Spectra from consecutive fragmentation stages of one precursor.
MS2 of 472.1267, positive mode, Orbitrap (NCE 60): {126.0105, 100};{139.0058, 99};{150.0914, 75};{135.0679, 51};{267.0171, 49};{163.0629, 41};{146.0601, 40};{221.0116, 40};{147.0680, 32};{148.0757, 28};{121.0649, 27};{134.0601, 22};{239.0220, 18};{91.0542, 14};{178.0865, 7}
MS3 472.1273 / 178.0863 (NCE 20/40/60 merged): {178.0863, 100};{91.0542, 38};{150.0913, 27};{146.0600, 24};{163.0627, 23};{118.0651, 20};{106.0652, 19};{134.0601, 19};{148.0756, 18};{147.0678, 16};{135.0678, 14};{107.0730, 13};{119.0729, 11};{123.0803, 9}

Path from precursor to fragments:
C23H23ClN3O6+, minus C13H11ClN2O4 gives C10H12NO2+
1. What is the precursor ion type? [M+H]+
2. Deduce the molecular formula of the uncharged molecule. C23H22ClN3O6
3. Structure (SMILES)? CCOC(=O)c1nn(-c2ccccc2Cl)c(=O)cc1OCC(=O)Nc1cc(C)ccc1OC
